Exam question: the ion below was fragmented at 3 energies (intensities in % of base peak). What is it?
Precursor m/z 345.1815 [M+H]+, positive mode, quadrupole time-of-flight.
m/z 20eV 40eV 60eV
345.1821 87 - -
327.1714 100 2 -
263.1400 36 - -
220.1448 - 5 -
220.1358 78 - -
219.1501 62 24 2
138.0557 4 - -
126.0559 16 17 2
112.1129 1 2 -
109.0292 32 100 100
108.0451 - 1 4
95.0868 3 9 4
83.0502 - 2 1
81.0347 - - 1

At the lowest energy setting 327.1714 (C19H23N2O3+) is the base peak; at the highest, 109.0292 (C6H5O2+) is.
Major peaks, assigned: 327.1714 C19H23N2O3+, 263.1400 C14H19N2O3+, 220.1358 C13H18NO2+, 219.1501 C13H19N2O+, 126.0559 C6H8NO2+, 109.0292 C6H5O2+
Predicted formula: C19H24N2O4
Canonical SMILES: Cc1coc(C(=O)NC2CCCCCC2NC(=O)c2cc(C)co2)c1
Compound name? 4-methyl-N-[(1R,2S)-2-(4-methylfuran-2-amido)cycloheptyl]furan-2-carboxamide
